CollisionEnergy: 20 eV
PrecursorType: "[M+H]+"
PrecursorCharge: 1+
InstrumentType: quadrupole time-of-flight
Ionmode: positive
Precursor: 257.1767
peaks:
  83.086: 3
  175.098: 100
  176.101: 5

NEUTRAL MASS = 256.1688
FORMULA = C15H20N4
PRECURSOR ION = C15H21N4+
GROUPS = aniline nitrogen; benzene ring
SMILES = c1cc(NC(C)C2CCC2)cc(-c2ncn(C)n2)c1
